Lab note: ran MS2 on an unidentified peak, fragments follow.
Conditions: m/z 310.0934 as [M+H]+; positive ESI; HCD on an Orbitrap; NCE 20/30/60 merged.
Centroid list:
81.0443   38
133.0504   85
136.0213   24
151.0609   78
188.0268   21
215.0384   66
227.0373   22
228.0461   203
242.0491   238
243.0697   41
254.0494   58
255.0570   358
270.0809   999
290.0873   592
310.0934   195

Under [M+H]+, neutral M equals 310.0934 - 1.0073 = 309.0861 Da.
Note: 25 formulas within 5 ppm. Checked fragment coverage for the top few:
C13H13F2N5S +0.5 ppm, 95%
C9H18F3NO5S +1.1 ppm, 92%
C8H16F4N3O3P -1.4 ppm, 91%
C11H15F3N3O2P +2.3 ppm, 94%
C10H14F3N5OS -3.2 ppm, 78%
Candidate C13H13F2N5S preferred (+0.5 ppm, RDBE 9); candidates such as C11H15F3N3O2P achieve the same coverage only with more heteroatom kinds.
Identify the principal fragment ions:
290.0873 C13H13FN5S+, loss of hydrogen fluoride (FH)
270.0809 C13H12N5S+, loss of F2H2
255.0570 C12H9N5S+, loss of CH5F2
242.0491 C11H8N5S+, loss of C2H6F2
228.0461 C11H8N4S+, loss of C2H6F2N
Which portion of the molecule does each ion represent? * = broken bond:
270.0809 *C(*)c1c(Nc2ncnc3sc(CC)cc23)cnn1C
Formula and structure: C13H13F2N5S; c1(Nc2ncnc3sc(CC)cc23)cnn(C)c1C(F)F
